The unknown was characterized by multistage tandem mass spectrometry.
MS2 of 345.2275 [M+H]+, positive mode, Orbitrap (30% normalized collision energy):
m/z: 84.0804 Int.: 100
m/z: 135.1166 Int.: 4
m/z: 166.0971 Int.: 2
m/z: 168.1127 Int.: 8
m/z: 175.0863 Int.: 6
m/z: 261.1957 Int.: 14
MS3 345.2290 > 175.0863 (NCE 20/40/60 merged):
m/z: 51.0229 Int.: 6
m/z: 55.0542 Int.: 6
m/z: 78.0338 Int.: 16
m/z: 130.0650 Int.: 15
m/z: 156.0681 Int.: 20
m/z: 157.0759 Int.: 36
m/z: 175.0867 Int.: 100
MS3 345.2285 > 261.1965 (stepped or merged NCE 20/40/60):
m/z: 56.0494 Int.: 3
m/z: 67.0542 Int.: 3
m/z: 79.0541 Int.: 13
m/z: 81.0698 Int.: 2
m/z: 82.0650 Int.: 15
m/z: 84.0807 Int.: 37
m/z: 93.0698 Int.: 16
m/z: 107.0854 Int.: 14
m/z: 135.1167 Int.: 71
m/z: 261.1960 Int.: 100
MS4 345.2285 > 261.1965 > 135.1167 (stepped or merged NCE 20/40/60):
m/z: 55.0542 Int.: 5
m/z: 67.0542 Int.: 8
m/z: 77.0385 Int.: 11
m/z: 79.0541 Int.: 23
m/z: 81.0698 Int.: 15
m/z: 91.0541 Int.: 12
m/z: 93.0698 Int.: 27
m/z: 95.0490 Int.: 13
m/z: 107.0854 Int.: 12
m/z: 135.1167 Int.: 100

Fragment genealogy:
C19H29N4O2+ -(C9H18N2O)-> C10H11N2O+
C19H29N4O2+ -(C3H4N2O)-> C16H25N2O+ -(C6H10N2O)-> C10H15+
{"formula": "C19H28N4O2", "smiles": "Cc1noc(C2CCCCN2C(=O)NC2CC3CC2C2CCCC32)n1"}
